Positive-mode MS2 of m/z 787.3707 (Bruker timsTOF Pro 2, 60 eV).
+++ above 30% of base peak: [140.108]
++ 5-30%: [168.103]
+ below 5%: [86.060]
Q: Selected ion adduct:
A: [2M+H]+
Q: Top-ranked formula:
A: C20H28ClN3O3
Q: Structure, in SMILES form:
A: c1c(NC(=O)C(C(C)C)N2CCCC2=O)ccc(C(=O)N(CC)CC)c1Cl
